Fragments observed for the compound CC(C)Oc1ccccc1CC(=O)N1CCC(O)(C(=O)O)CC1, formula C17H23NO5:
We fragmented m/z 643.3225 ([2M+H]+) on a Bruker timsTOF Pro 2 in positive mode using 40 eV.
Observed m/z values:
123.064 / 3
147.083 / 3
202.134 / 100
203.143 / 6
280.120 / 9
322.169 / 3
